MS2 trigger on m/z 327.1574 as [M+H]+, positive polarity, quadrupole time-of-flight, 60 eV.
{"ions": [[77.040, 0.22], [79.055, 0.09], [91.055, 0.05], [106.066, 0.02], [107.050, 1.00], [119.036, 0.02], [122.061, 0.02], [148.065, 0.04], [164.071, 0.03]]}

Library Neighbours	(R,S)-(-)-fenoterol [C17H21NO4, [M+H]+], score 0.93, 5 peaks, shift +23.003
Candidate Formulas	C18H21F3O2 (+2.3 ppm), C15H23ClN4O2 (-2.5 ppm), C16H18N6O2 (+3.1 ppm), C12H24ClFN4O3 (-6.0 ppm), C14H28FO3PS (+6.3 ppm); 47 CHNOPSFCl formulas within 10 ppm
Formula	C16H18N6O2
Precursor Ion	C16H19N6O2+
Fragments	107.050 C7H7O+; 91.055 C7H7+; 79.055 C6H7+; 77.040 C6H5+
Diagnostic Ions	91.055 = benzyl/tropylium, 77.040 = phenyl
Rdbe	11
Smiles	CCn1cnc2c(NCc3cccc(OCC(N)=O)c3)ncnc21
